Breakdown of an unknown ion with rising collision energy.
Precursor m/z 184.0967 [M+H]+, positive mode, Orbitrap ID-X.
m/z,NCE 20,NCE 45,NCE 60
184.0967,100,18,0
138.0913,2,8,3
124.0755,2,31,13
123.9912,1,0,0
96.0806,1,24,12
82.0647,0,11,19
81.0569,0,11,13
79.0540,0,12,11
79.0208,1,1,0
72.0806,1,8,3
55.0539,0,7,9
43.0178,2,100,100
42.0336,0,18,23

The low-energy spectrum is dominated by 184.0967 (C9H14NO3+), the high-energy spectrum by 43.0178 (C2H3O+).
FORMULA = C9H13NO3
SMILES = Cc1noc(C)c1C(C)(C)C(=O)O
